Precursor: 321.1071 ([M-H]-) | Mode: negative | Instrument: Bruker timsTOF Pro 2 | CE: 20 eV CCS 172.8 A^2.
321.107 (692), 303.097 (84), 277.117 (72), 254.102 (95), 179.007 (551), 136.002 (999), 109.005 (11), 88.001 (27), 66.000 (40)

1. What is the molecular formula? C13H17F3N2O4
2. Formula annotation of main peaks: 303.097 C13H14F3N2O3-; 277.117 C12H16F3N2O2-; 179.007 C5H2F3N2O2-; 136.002 C4HF3NO-
3. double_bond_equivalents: 5
4. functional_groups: carboxylic acid; amide; trifluoromethyl
5. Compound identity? (3S)-5-methyl-3-({[5-(trifluoromethyl)-1,3-oxazol-4-yl]formamido}methyl)hexanoic acid
6. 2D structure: CC(C)CC(CNC(=O)c1ncoc1C(F)(F)F)CC(=O)O
